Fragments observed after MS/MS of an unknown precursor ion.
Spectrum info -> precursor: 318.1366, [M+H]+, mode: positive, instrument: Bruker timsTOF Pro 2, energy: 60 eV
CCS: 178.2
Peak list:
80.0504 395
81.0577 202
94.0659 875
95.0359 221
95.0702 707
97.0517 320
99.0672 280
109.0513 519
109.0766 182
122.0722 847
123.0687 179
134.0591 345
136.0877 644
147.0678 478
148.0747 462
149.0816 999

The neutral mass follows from [M+H]+ as 318.1366 - 1.0073 = 317.1293 Da.
Of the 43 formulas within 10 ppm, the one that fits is C15H16FN5O2 (+1.6 ppm, RDBE 10).
Annotated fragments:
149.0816 C7H9N4+, loss of C8H8FNO2
148.0747 C9H10NO+, loss of C6H7FN4O
109.0513 C4H5N4+, loss of C11H12FNO2
99.0672 C3H7N4+, loss of C12H10FNO2
Substructure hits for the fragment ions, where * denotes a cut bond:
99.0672 *N(C)c1ncnn1*
We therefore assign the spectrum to CC1=C(C(=O)Nc2ccc(O)cc2F)C(C)n2ncnc2N1C, a compound of formula C15H16FN5O2.
Note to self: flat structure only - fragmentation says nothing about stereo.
